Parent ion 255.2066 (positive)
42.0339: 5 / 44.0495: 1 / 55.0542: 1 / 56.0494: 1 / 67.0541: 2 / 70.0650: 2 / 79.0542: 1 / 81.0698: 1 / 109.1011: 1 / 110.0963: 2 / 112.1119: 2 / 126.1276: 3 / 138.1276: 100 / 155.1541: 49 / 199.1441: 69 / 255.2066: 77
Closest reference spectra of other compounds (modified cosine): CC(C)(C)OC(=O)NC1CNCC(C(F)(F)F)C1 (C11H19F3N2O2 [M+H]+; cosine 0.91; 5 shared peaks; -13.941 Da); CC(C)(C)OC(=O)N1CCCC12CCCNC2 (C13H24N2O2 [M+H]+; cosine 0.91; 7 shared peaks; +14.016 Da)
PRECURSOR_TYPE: [M+H]+
Which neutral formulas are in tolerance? C14H26N2O2 (-0.4 ppm)
Which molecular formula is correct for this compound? C14H26N2O2
Major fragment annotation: 199.1441 C10H19N2O2+; 155.1541 C9H19N2+; 138.1276 C9H16N+; 126.1276 C8H16N+; 42.0339 C2H4N+
What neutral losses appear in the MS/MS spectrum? C4H8 (butene) to 199.1441; C5H8O2 (a Boc group, as isobutene + CO2) to 155.1541
functional_groups: secondary amine; carbamate; piperidine
Proposed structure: CC(C)(C)OC(=O)N1CCC2(CCNCC2)CC1
Instrument: Orbitrap ID-X, MSn scans merged into one pseudo-MS2
Collision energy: stepped or merged NCE 20/30/40/45/60
